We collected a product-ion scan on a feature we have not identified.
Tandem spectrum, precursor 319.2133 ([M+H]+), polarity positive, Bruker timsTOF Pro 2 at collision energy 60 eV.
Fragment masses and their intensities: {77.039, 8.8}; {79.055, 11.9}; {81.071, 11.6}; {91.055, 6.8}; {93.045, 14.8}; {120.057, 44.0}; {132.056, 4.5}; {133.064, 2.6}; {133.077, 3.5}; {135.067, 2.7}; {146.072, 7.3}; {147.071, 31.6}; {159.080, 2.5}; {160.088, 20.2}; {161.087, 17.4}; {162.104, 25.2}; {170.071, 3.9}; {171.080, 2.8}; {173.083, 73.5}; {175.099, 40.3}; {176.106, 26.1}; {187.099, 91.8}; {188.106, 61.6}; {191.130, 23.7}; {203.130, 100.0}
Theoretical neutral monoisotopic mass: 318.2056. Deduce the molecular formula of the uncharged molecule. C17H26N4O2. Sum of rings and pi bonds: 7. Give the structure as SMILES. CC(C)(C)c1cc2c(NCCC3(O)CCOCC3)nccn2n1.
